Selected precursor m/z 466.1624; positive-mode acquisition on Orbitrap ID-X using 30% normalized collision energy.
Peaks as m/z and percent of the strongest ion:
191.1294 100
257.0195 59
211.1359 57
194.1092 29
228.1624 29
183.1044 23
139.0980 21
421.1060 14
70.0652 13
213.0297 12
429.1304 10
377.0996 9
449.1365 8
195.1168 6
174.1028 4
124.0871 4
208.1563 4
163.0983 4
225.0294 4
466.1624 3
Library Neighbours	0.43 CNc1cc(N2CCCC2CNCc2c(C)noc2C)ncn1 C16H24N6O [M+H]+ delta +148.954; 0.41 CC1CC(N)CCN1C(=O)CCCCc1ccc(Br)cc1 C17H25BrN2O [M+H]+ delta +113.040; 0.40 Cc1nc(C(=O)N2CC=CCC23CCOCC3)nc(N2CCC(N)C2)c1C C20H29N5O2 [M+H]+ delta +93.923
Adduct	[M+H]+
Formula	C20H22F3N7OS
Fragments	211.1359 C10H16FN4+, 194.1092 C10H13FN3+, 191.1294 C10H15N4+
Class	Thiazoles
Smiles	Cn1ncc(NC(=O)c2nc(-c3c(F)cccc3F)sc2N)c1N1CCC(N)C(F)CC1
